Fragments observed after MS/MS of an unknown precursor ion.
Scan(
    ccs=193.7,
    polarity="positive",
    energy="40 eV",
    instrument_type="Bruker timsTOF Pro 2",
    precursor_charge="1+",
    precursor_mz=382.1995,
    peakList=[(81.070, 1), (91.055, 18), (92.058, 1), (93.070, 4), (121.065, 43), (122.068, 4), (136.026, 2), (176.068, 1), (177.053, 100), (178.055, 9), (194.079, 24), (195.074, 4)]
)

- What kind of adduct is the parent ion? [M+H]+
- Predicted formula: C19H23N7O2
- Which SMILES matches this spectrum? COc1ccccc1C1(CNC(=O)c2nc(C)n(-c3nnc[nH]3)n2)CCCC1
